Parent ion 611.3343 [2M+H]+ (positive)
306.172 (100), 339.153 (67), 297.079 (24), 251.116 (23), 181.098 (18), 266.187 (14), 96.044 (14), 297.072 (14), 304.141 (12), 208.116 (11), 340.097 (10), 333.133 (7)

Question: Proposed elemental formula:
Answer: C17H23NO4
Question: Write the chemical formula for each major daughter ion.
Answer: 306.172 C17H24NO4+; 96.044 C5H6NO+
Question: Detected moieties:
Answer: amide; phenol; benzene ring
Question: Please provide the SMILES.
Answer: Cc1ccc(C(=O)NC2CCOC3(CCOCC3)C2)cc1O
Question: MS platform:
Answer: Bruker timsTOF Pro 2
Question: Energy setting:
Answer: 20/40/60 eV combined
Question: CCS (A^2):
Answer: 243.4
